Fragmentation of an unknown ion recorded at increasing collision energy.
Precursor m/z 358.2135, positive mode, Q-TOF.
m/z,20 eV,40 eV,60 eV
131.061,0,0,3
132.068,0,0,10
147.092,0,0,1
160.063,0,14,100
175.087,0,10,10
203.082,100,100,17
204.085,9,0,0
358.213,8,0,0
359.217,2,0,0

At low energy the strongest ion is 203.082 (C11H11N2O2+), but at high energy 160.063 (C9H8N2O+) outgrows it.
1. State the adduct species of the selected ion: [M+H]+
2. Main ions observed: 203.082 C11H11N2O2+, 160.063 C9H8N2O+, 132.068 C8H8N2+
3. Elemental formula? C20H27N3O3
4. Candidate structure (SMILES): CC1C(=O)Nc2cc(C(=O)N3CCC(C4CCCO4)CC3)ccc2N1C
